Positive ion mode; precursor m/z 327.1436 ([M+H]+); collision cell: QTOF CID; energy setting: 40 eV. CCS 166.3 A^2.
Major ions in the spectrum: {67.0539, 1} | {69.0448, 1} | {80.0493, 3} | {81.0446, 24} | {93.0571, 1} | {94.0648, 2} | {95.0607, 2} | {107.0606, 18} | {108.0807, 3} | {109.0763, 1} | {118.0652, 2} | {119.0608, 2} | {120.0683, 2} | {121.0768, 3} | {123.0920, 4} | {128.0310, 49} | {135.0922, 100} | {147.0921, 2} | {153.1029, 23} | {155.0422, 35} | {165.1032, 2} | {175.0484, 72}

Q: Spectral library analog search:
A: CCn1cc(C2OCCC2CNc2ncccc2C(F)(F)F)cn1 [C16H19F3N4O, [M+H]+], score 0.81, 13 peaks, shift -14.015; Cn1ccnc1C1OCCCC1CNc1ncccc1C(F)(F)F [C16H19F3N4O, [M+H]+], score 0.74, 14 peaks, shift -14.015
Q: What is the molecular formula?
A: C15H17F3N4O
Q: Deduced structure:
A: FC(F)(F)c1cccnc1NCC1CCCOC1c1ccn[nH]1
